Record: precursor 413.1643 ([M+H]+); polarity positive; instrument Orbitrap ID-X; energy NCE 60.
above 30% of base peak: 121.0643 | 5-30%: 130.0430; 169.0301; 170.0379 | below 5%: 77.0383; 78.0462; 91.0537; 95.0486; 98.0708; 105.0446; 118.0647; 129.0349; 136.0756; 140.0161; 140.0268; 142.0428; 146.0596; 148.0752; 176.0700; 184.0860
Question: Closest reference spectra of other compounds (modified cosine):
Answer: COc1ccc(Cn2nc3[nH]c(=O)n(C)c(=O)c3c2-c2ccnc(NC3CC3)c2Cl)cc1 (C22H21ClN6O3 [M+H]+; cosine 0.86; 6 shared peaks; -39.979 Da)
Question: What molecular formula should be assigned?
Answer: C21H24N4O3S
Question: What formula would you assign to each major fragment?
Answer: 169.0301 C6H7N3OS+; 130.0430 C4H8N3S+; 121.0643 C8H9O+
Question: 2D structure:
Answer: O(C)c1ccc(CNC(=O)CSc2nnc(COc3ccccc3C)n2C)cc1
Question: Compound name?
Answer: N-(4-methoxybenzyl)-2-({4-methyl-5-[(2-methylphenoxy)methyl]-4H-1,2,4-triazol-3-yl}sulfanyl)acetamide
